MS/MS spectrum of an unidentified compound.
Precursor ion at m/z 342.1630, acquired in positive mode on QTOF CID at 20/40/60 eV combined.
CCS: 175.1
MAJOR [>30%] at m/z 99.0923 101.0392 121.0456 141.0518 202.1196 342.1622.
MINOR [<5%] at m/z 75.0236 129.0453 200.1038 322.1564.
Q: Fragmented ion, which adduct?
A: [M+H]+
Q: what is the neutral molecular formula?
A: C16H21F2N3O3
Q: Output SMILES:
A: CC(c1ccc(F)cc1F)N1CCN(CC(=O)NCC(=O)O)CC1
